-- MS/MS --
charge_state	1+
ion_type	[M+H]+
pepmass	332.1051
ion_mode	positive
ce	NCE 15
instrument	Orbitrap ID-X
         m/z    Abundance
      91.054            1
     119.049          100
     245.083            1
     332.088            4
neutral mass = 331.0975
formula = C18H18ClNO3
name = {[2-(4-chlorophenyl)ethyl]carbamoyl}methyl 2-methylbenzoate
smiles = Cc1ccccc1C(=O)OCC(=O)NCCc1ccc(Cl)cc1
